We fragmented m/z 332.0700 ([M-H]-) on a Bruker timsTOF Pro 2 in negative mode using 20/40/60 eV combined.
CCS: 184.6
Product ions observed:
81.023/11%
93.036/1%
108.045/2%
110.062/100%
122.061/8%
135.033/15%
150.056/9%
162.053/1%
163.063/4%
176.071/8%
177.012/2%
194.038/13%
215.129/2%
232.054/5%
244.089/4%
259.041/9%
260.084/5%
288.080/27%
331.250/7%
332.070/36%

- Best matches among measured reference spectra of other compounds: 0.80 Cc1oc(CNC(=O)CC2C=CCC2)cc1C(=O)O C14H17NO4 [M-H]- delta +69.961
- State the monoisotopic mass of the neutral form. 333.0768
- What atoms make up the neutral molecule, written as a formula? C17H16ClNO4
- Label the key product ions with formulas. 288.080 C16H15ClNO2-; 194.038 C10H9ClNO-; 135.033 C7H5NO2-; 110.062 C6H8NO-; 81.023 C4H3NO-
- Connectivity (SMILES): Cc1oc(CNC(=O)C2CC2c2cccc(Cl)c2)cc1C(=O)O
